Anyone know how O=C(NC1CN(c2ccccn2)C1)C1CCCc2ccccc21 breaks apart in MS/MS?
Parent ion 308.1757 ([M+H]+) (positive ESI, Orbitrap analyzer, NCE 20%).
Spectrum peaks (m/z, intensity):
m/z (Th) | Abund | annotation
:-: | :-: | :-:
308.1759 | 100 | C19H22N3O+
151.0861 | 2 | C8H11N2O+
150.1022 | 3 | C8H12N3+
133.0756 | 11 | C8H9N2+
91.0538 | 10 | C7H7+
